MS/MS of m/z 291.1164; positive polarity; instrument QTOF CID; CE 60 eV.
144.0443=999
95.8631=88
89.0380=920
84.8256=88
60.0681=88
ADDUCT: [M+H]+
FORMULA: C15H18N2O2S
FRAGMENTS: 144.0443 C9H6NO+
SMILES: c1ccc2[nH]c(C(=O)NCC3(O)CCSCC3)cc2c1
